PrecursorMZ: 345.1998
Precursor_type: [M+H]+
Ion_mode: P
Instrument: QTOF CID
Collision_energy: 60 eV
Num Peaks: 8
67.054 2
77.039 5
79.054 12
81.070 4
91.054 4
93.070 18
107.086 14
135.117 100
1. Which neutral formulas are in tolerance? C20H28N2OS (+0.8 ppm), C17H29FN2O2S (-2.5 ppm), C14H31Cl2FN4 (+4.5 ppm), C13H25FN8S (+5.3 ppm), C14H30F2N2O3S (-5.8 ppm); 40 CHNOPSFCl formulas within 10 ppm
2. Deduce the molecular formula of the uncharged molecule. C20H28N2OS
3. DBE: 8
4. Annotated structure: C1C2CC3CC1CC(C(=O)N1CCC(c4nc(C)cs4)CC1)(C2)C3
5. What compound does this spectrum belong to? 1-(adamantane-1-carbonyl)-4-(4-methyl-1,3-thiazol-2-yl)piperidine
